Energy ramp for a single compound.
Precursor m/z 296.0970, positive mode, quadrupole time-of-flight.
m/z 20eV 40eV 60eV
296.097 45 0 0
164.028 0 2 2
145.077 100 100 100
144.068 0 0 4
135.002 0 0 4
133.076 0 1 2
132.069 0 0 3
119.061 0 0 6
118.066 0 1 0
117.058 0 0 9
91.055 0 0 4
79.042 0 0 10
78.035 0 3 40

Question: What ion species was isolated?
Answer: [M+H]+
Question: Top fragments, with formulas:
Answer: 145.077 C9H9N2+
Question: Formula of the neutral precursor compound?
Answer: C15H13N5S
Question: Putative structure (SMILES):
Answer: c1ccn2cc(CCNc3ncnc4sccc34)nc2c1
